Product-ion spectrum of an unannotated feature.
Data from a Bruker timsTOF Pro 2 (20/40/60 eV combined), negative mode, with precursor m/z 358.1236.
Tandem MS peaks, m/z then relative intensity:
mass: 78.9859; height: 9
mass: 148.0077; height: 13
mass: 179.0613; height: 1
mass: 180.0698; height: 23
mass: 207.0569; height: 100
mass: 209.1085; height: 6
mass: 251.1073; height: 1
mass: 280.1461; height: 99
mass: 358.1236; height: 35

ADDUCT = [M-H]-
NEUTRAL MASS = 359.1304
FORMULA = C18H21N3O3S
SMILES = CCn1c2ccccc2c2cc(NC(=O)CN(C)S(C)(=O)=O)ccc21
